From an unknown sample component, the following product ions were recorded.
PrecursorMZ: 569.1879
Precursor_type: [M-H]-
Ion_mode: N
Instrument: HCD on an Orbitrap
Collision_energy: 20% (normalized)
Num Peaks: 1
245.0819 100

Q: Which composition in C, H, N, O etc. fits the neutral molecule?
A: C26H34O14
Q: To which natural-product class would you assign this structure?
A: Polyketides; Naphthalenes; Naphthalenes and derivatives
Q: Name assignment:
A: Torachrysone gentiobioside
Q: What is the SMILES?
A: COc1cc(OC2OC(COC3OC(CO)C(O)C(O)C3O)C(O)C(O)C2O)c2c(O)c(C(C)=O)c(C)cc2c1
Q: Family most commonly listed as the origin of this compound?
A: Fabaceae
